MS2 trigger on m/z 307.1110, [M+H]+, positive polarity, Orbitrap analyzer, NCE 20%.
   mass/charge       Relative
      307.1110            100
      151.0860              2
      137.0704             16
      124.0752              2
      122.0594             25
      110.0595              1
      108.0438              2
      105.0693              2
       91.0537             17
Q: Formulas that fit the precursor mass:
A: C15H18N2O3S (-0.3 ppm), C13H12F2N6O (-1.1 ppm), C8H18N8OS2 (-2.5 ppm); 28 CHNOPSFCl formulas within 5 ppm
Q: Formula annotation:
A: C15H18N2O3S
Q: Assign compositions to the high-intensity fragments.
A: 137.0704 C7H9N2O+, 122.0594 C7H8NO+, 91.0537 C7H7+
Q: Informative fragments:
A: 91.0537 = benzyl/tropylium
Q: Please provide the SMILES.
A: COc1ncccc1CN(C)S(=O)(=O)Cc1ccccc1
Q: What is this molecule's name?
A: N-[(2-METHOXYPYRIDIN-3-YL)METHYL]-N-METHYL-1-PHENYLMETHANESULFONAMIDE
